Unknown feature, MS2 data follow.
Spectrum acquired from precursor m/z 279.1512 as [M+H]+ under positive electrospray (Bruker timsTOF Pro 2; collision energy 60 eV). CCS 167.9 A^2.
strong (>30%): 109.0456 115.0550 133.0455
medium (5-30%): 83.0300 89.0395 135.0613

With [M+H]+ as the ion type, we get M = 279.1512 - 1.0073 = 278.1439.
15 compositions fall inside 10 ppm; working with C15H19FN2O2 (+3.1 ppm; RDBE 7).
Observed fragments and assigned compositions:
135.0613 C9H8F+, loss of C6H12N2O2
133.0455 C9H6F+, loss of C6H14N2O2
109.0456 C7H6F+, loss of C8H14N2O2; fluorobenzyl
Fragments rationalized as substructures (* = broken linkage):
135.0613 *CC=Cc1ccc(F)cc1
133.0455 *CC=Cc1ccc(F)cc1
These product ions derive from CC1OCCN(CC=Cc2ccc(F)cc2)C1C(N)=O, molecular formula C15H19FN2O2.
